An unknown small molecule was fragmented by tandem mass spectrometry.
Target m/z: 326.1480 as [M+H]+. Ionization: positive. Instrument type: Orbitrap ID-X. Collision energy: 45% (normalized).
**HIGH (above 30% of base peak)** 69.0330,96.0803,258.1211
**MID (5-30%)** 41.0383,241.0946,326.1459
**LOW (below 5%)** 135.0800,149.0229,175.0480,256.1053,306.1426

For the [M+H]+ case the neutral comes to 326.1480 - 1.0073 = 325.1407 Da.
For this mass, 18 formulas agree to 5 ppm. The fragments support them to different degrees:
C11H24FN5OS2 +0.3 ppm, 79%
C12H24ClN3O5 +0.8 ppm, 78%
C16H18F3N3O +1.6 ppm, 80%
C14H15N9O +2.4 ppm, 79%
C10H20FN5O6 +3.0 ppm, 79%
Assigning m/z 306.1426 as C16H18F2N3O+ works for C16H18F3N3O; the same peak has no subformula in C14H15N9O.
The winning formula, C16H18F3N3O, shows a +1.6 ppm deviation and RDBE 8.
Proposed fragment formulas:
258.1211 C12H15F3N3+, loss of C4H4O
241.0946 C12H12F3N2+, loss of C4H7NO
96.0803 C6H10N+, loss of C10H9F3N2O
69.0330 C4H5O+, loss of C12H14F3N3
41.0383 C3H5+, loss of C13H14F3N3O
Suggested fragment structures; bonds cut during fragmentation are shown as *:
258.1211 *N1CCC2CN(c3ccc(C(F)(F)F)cn3)CC21
241.0946 *CCC1CN(c2ccc(C(F)(F)F)cn2)CC1*
69.0330 *C(=O)C1CC1
It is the C16H18F3N3O compound drawn as O=C(C1CC1)N1CCC2CN(c3ccc(C(F)(F)F)cn3)CC21.
